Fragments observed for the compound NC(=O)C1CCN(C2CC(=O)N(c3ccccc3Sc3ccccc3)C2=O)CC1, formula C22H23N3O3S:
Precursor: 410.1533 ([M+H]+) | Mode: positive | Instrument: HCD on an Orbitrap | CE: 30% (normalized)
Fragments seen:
data <- data.frame(masses = c(164.0703, 181.0969, 393.1263),
  heights = c(16, 52, 100),
  ion = c("C9H10NO2+", "C9H13N2O2+", "C22H21N2O3S+"))
